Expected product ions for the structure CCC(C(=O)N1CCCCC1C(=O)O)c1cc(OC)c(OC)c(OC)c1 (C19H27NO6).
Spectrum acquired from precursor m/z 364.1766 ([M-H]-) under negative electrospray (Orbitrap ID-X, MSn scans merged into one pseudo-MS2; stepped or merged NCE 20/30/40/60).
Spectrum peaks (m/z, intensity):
     Peak m/z rel. int. [%]    annotation
-----------------------------------------
      128.072           100     C6H10NO2-
      147.009             5
      162.092             4     C10H12NO-
      163.028             3
      176.072            15    C10H10NO2-
      204.066            20    C11H10NO3-
      205.074             5    C11H11NO3-
      218.082             3    C12H12NO3-
      219.090            43    C12H13NO3-
      232.098             6    C13H14NO3-
      234.113            30    C13H16NO3-
      246.077             7    C13H12NO4-
      260.093            15    C14H14NO4-
      274.108            11    C15H16NO4-
      275.116             8    C15H17NO4-
      289.132             6    C16H19NO4-
      290.139            14    C16H20NO4-
      304.155             8    C17H22NO4-
      305.163             7    C17H23NO4-
      364.176            11    C19H26NO6-
